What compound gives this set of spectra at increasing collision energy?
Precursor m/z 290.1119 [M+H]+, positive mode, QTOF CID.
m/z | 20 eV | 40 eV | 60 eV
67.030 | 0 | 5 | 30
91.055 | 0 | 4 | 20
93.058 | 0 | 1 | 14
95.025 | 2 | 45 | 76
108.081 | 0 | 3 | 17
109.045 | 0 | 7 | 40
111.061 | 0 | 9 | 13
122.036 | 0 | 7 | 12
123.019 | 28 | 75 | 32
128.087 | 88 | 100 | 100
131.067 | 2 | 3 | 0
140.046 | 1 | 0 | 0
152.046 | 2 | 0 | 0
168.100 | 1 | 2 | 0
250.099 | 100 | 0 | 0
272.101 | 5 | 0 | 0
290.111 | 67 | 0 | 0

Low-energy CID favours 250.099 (C12H13FN3O2+), whereas high-energy CID favours 128.087 (C7H11FN+).
Interpreted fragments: 250.099 C12H13FN3O2+, 128.087 C7H11FN+, 123.019 C5H3N2O2+, 108.081 C7H10N+, 93.058 C6H7N+. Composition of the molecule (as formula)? C12H14F3N3O2. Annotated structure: CC1(C)C(C(F)(F)F)CCN1C(=O)c1ccc(=O)[nH]n1.
